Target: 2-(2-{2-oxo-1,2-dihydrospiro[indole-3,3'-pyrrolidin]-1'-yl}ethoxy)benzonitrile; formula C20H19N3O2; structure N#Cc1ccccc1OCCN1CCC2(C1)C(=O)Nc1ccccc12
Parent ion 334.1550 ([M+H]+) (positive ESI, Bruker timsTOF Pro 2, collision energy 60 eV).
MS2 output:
77.039 : 112; 90.046 : 69; 91.054 : 211; 104.050 : 80; 115.054 : 553; 116.052 : 213; 117.058 : 999; 120.045 : 113; 127.055 : 103; 128.050 : 145; 130.065 : 161; 132.045 : 666; 132.081 : 518; 140.050 : 152; 142.066 : 486; 144.045 : 146; 145.053 : 261; 146.060 : 342; 154.066 : 152; 160.076 : 382
